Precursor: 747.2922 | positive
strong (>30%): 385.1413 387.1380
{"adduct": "[2M+Na]+", "formula": "C18H23ClN4O2", "instrument": "Bruker timsTOF Pro 2", "collision_energy": "60 eV", "ccs": "280.5"}
